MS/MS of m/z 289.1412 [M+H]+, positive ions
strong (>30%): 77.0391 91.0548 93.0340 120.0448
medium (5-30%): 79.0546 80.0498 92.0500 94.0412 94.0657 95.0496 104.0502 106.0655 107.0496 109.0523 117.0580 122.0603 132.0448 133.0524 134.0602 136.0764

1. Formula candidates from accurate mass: C13H16N6O2 (+1.6 ppm), C10H20ClF3N4 (+3.7 ppm), C11H21N4O3P (-4.2 ppm); 27 CHNOPSFCl formulas within 10 ppm
2. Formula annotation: C13H16N6O2
3. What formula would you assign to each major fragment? 120.0448 C7H6NO+, 93.0340 C6H5O+, 77.0391 C6H5+
4. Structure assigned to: 1-[4-(2-hydroxyphenyl)piperazin-1-yl]-2-(1H-1,2,3,4-tetrazol-1-yl)ethan-1-one
5. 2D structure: C1CN(c2ccccc2O)CCN1C(=O)Cn1cnnn1
6. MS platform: Bruker timsTOF Pro 2
7. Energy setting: 60 eV
8. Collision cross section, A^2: 164.5
